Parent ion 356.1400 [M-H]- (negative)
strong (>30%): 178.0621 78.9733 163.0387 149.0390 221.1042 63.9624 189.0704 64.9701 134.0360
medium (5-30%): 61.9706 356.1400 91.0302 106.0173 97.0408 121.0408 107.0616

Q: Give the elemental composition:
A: C14H23N5O4S
Q: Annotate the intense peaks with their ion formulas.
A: 221.1042 C10H13N4O2-; 189.0704 C7H13N2O2S-; 178.0621 C8H8N3O2-; 163.0387 C7H5N3O2-; 149.0390 C4H9N2O2S-; 78.9733 HNO2S-; 64.9701 HO2S-; 63.9624 O2S-
Q: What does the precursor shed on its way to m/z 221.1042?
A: C4H9NO2S
Q: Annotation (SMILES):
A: Cn1c(N2CCC(NS(=O)(=O)N3CCCC3)C2)cc(=O)n(C)c1=O
Q: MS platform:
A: Orbitrap ID-X, MSn scans merged into one pseudo-MS2
Q: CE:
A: merged NCE 20/30/40/60
